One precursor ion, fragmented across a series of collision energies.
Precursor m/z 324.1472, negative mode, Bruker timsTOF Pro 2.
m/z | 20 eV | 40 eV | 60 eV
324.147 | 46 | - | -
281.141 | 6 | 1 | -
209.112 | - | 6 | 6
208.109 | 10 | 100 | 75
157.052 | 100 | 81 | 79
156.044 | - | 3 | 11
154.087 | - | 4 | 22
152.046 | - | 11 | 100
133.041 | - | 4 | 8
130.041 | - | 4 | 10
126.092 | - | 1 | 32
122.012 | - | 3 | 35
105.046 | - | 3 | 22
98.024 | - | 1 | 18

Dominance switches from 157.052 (C8H5N4-) to 152.046 (C6H6N3O2-) across the collision energy range.
1. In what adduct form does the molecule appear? [M-H]-
2. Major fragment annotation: 208.109 C10H14N3O2-; 157.052 C8H5N4-; 152.046 C6H6N3O2-; 126.092 C7H12NO-
3. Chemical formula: C17H19N5O2
4. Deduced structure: c1cnc(-c2noc(C3CC(=O)N(C(C)(C)C)C3)n2)c2cc[nH]c12
